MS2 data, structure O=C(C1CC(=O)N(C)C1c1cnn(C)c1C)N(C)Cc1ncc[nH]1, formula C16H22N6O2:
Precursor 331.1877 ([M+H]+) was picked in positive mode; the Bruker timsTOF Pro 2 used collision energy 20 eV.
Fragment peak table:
81.045 30
112.087 456
124.040 225
138.103 35
155.082 86
192.114 139
220.109 999
235.120 374
251.151 49
331.188 141
Ion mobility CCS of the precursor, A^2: 182.4
